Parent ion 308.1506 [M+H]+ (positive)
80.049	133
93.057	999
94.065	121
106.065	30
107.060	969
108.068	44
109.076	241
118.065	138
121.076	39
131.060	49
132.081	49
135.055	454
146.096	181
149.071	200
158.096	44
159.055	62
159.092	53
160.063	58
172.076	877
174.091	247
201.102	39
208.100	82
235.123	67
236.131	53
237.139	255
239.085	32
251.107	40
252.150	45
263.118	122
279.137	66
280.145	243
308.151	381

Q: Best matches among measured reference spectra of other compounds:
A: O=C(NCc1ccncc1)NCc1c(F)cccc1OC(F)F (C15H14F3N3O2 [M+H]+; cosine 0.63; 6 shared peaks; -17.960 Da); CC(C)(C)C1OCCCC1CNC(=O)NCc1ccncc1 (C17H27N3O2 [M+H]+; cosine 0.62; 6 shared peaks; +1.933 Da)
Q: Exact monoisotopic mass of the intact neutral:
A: 307.1433
Q: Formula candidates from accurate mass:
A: C17H17N5O (0.0 ppm), C13H22FNO6 (+0.7 ppm), C9H19ClFN9 (-0.9 ppm), C11H22ClF4N3 (-1.7 ppm), C16H21NO5 (+4.4 ppm); 11 CHNOPSFCl formulas within 5 ppm
Q: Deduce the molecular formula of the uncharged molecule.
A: C17H17N5O
Q: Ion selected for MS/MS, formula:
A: C17H18N5O+
Q: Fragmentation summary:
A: 135.055 C7H7N2O+, 109.076 C6H9N2+, 108.068 C6H8N2+, 107.060 C6H7N2+, 94.065 C6H8N+, 93.057 C6H7N+, 80.049 C5H6N+
Q: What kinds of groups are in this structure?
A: amide; benzene ring; pyridine
Q: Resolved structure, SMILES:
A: CCc1ccc(-n2cc(C(=O)NCc3ccncc3)nn2)cc1
Q: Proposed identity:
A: 1-(4-ethylphenyl)-N-[(pyridin-4-yl)methyl]-1H-1,2,3-triazole-4-carboxamide
Q: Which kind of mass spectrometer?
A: Orbitrap ID-X
Q: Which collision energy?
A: 30% (normalized)
